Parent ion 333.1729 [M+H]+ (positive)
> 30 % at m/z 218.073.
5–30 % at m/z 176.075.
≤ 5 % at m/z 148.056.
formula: C17H21FN4O2
rdbe: 9
groups: methoxy; urea; benzene ring; piperidine; imidazole; aryl fluoride
smiles: COC1CCCN(C(=O)NCc2ccc(-n3ccnc3)c(F)c2)C1
instrument: Bruker timsTOF Pro 2
collision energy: 40 eV
ccs: 188.1
